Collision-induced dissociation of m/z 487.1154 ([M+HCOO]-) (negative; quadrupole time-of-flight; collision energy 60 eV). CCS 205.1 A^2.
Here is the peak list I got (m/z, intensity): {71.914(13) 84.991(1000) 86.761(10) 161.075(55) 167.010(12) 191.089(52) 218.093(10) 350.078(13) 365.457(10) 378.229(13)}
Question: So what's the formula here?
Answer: C20H21F3N2O4S
Question: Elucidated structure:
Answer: O=C(CCc1ccccc1OC(F)(F)F)N(Cc1cccnc1)C1CCS(=O)(=O)C1
